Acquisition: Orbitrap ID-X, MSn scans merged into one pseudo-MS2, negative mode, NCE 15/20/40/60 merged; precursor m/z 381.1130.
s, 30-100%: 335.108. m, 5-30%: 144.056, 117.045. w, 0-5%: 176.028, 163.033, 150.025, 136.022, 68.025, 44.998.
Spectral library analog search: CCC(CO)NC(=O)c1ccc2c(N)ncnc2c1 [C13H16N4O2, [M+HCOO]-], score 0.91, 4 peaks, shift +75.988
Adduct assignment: [M+HCOO]-
Best-fit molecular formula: C17H16N6S
Resolved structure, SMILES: CCc1cc2c(NCc3ccc(-n4cncn4)cc3)ncnc2s1
